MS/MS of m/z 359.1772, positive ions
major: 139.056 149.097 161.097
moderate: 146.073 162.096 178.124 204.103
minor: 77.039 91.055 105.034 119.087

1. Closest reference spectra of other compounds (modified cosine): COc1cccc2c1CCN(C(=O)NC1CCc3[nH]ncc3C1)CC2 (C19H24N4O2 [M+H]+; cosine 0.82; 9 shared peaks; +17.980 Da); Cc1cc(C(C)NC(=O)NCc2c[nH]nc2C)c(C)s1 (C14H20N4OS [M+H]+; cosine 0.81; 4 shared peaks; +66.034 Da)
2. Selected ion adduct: [M+H]+
3. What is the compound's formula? C20H23FN2O3
4. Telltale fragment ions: 77.039 = phenyl
5. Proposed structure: COc1ccc2c(c1)CCN(C(=O)NCc1ccc(OC)c(F)c1)CC2
6. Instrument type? Bruker timsTOF Pro 2
7. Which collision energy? 40 eV
8. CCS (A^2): 180.0
